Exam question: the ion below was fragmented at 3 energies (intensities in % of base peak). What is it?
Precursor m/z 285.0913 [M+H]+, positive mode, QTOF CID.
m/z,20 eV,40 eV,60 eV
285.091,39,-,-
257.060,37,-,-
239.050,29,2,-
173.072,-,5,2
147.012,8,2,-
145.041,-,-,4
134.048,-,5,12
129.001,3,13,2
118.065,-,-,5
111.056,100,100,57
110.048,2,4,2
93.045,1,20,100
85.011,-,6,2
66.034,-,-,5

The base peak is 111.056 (C5H7N2O+) when the collision energy is low and 93.045 (C5H5N2+) when it is high.
- Write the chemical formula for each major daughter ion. 257.060 C10H13N2O4S+; 239.050 C10H11N2O3S+; 134.048 C7H6N2O+; 129.001 C5H5O2S+; 111.056 C5H7N2O+; 93.045 C5H5N2+
- Molecular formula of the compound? C12H16N2O4S
- SMILES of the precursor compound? CCOc1ncccc1NC(=O)C1CCS(=O)(=O)C1
- Best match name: N-(2-ethoxypyridin-3-yl)-1,1-dioxo-1lambda6-thiolane-3-carboxamide
